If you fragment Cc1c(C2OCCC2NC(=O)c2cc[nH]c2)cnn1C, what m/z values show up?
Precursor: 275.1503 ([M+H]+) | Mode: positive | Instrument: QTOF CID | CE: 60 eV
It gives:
* 77.039 -> 24,
* 80.050 -> 24 C5H6N+,
* 94.029 -> 1000 C5H4NO+,
* 94.066 -> 29 C6H8N+,
* 95.061 -> 78 C5H7N2+,
* 97.076 -> 43 C5H9N2+,
* 106.066 -> 35 C7H8N+,
* 109.077 -> 209 C6H9N2+,
* 121.077 -> 31 C7H9N2+,
* 123.093 -> 50 C7H11N2+,
* 131.061 -> 31 C8H7N2+,
* 132.069 -> 44 C8H8N2+,
* 135.093 -> 41 C8H11N2+,
* 137.095 -> 36,
* 147.093 -> 26 C9H11N2+,
* 148.087 -> 32 C8H10N3+
CCS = 166.7
